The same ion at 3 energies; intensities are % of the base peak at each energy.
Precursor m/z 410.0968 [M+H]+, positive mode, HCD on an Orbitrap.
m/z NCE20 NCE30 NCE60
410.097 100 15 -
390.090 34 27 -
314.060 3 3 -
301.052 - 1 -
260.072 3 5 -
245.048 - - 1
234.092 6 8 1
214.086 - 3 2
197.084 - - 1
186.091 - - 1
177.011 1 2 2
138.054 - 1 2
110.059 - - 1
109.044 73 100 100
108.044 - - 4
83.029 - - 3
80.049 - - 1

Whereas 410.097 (C21H17FN3O3S+) is the most intense fragment under gentle conditions, 109.044 (C7H6F+) prevails under harsh ones.
Formula	C21H16FN3O3S
Smiles	Cn1cc(OCc2ccc(F)cc2)c(=O)cc1C(=O)Nc1nc2ccccc2s1
